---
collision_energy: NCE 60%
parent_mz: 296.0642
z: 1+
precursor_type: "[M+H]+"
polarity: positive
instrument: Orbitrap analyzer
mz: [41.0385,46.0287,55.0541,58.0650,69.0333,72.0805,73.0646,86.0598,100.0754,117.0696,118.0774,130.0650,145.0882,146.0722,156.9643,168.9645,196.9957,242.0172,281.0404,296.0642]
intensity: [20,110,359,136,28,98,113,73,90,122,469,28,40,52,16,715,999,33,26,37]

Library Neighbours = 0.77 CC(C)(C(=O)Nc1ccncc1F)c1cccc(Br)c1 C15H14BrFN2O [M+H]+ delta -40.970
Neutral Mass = 295.0572
Formula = C14H18BrNO
Fragments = 196.9957 C9H10Br+, 118.0774 C9H10+, 117.0696 C9H9+, 100.0754 C5H10NO+, 73.0646 C4H9O+, 72.0805 C4H10N+, 58.0650 C3H8N+, 55.0541 C4H7+
Groups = benzene ring; aryl bromide
Smiles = CC1(C)COC(C(C)(C)c2ccc(Br)cc2)=N1
